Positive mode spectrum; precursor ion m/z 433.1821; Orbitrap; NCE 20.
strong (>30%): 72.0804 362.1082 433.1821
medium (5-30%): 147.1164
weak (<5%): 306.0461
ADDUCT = [M+H]+
FORMULA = C22H29ClN4OS
PRECURSOR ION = C22H30ClN4OS+
FRAGMENTS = 362.1082 C18H21ClN3OS+, 306.0461 C14H13ClN3OS+, 147.1164 C11H15+, 72.0804 C4H10N+
NEUTRAL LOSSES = C4H9N (pyrrolidine) to 362.1082
GROUPS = amide, tertiary amine, thioether, benzene ring, pyrrolidine, pyrimidine, aryl chloride
SMILES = CSc1ncc(Cl)c(C(=O)NCC(c2ccc(C(C)(C)C)cc2)N2CCCC2)n1
